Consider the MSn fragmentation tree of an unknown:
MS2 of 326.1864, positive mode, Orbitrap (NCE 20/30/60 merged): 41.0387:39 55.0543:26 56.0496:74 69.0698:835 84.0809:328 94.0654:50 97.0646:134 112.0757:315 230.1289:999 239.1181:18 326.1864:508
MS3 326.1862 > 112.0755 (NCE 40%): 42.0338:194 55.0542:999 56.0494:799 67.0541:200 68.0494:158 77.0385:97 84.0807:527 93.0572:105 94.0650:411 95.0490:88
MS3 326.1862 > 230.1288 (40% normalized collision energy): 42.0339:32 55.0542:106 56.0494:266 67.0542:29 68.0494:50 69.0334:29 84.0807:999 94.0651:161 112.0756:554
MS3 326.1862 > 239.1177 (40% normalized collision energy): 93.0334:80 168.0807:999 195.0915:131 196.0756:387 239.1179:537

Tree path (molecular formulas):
C19H24N3O2+ -(C13H14N2O)-> C6H10NO+
C19H24N3O2+ -(C6H8O)-> C13H16N3O+
- Fragmented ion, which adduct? [M+H]+
- Which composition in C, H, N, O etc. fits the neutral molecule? C19H23N3O2
- Which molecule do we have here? 1-CYCLOPENTANECARBONYL-4-(5-PHENYL-1,2,4-OXADIAZOL-3-YL)PIPERIDINE
- Deduced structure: O=C(C1CCCC1)N1CCC(c2noc(-c3ccccc3)n2)CC1
